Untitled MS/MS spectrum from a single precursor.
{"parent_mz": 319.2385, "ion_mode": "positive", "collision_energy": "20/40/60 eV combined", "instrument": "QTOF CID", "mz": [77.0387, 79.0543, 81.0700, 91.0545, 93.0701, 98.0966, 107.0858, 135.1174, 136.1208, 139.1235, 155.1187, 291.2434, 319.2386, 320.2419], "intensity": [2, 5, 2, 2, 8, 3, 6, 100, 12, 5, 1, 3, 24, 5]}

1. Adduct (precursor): [M+H]+
2. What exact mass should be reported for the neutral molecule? 318.2307
3. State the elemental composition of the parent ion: C19H31N2O2+
4. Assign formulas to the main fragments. 291.2434 C18H31N2O+; 139.1235 C8H15N2+; 135.1174 C10H15+; 107.0858 C8H11+; 93.0701 C7H9+; 79.0543 C6H7+
5. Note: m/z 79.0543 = C6H7+
6. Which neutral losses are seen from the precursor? CO (carbon monoxide) to 291.2434
7. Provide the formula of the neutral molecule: C19H30N2O2
8. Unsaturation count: 6
9. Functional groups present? amide, piperidine
10. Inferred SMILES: C1C2CC3CC1CC(C(=O)N1CCC(CNC(C)=O)CC1)(C2)C3
